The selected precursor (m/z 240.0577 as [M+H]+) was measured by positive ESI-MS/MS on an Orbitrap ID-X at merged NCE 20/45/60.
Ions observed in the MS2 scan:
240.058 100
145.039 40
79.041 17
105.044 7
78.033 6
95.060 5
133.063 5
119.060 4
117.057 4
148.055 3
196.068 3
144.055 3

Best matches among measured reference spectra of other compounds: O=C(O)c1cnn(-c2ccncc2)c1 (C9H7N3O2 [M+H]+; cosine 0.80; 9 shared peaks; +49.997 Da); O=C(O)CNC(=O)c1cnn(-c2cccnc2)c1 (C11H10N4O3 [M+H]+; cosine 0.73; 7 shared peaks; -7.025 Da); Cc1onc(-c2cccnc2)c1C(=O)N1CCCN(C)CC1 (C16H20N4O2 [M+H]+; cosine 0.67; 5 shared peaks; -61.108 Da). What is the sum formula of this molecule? C10H7F2N3O2. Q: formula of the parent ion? C10H8F2N3O2+. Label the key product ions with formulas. 79.041 C5H5N+; 78.033 C5H4N+. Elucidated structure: O=C(O)c1cnn(-c2ccncc2)c1C(F)F.
